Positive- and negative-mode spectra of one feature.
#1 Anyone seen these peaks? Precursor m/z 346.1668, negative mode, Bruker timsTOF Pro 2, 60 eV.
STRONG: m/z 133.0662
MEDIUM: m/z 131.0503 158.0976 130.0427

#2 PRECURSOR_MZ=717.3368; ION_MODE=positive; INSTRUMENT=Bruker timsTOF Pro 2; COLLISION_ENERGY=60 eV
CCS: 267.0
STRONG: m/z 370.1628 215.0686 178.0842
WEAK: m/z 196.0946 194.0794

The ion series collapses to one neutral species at 347.1741 from 346.1668 as [M-H]-, 347.1738 from 717.3368 as [2M+Na]+.
{"formula": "C19H25NO5", "fragments": "from the [M-H]- precursor, 158.0976 C11H12N-; 133.0662 C9H9O-; 131.0503 C9H7O-; 130.0427 C9H6O-", "smiles": "O=C(O)CCN(C(=O)COc1ccc2c(c1)CCC2)C1CCOCC1"}
